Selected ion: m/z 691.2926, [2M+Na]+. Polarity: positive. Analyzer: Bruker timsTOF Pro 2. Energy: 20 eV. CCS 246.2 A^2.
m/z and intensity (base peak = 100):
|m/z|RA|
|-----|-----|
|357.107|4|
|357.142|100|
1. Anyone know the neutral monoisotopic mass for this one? 334.1529
2. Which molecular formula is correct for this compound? C17H22N2O5
3. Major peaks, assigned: 357.142 C17H22N2NaO5+
